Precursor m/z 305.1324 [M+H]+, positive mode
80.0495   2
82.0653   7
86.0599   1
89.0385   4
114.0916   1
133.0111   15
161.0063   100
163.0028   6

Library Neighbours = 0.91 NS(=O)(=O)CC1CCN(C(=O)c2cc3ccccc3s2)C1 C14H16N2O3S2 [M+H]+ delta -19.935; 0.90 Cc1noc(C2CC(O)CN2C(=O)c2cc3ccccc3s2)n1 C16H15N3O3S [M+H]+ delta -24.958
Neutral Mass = 304.1245
Formula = C16H20N2O2S
Fragments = 161.0063 C9H5OS+, 133.0111 C8H5S+, 82.0653 C5H8N+
Smiles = CON1CCC(N(C)C(=O)c2csc3ccccc23)CC1
Name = N-(1-methoxypiperidin-4-yl)-N-methyl-1-benzothiophene-3-carboxamide
Instrument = Bruker timsTOF Pro 2
Collision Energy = 40 eV
Ccs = 169.9
